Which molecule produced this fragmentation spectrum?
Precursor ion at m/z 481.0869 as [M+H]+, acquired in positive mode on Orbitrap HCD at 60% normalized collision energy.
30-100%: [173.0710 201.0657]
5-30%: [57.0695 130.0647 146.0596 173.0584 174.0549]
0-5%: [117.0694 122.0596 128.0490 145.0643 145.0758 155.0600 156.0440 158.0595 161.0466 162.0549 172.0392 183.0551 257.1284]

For [M+H]+ the neutral molecule weighs 481.0869 - 1.0073 = 480.0796.
Elemental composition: C23H21BrN4O3, -0.2 ppm, RDBE 15.
Given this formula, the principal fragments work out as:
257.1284 C15H17N2O2+, loss of C8H5BrN2O
201.0657 C11H9N2O2+, loss of C12H13BrN2O
183.0551 C11H7N2O+, loss of C12H15BrN2O2
173.0710 C10H9N2O+, loss of C13H13BrN2O2
156.0440 C10H6NO+, loss of C13H16BrN3O2
155.0600 C10H7N2+, loss of C13H15BrN2O3
145.0758 C9H9N2+, loss of C14H13BrN2O3
57.0695 C4H9+, loss of C19H13BrN4O3; butyl cation
Answer: 2-{[3-(2-BROMOPHENYL)-1,2,4-OXADIAZOL-5-YL]METHYL}-6-(4-BUTOXYPHENYL)-2,3-DIHYDROPYRIDAZIN-3-ONE; C23H21BrN4O3; CCCCOc1ccc(-c2ccc(=O)n(Cc3nc(-c4ccccc4Br)no3)n2)cc1
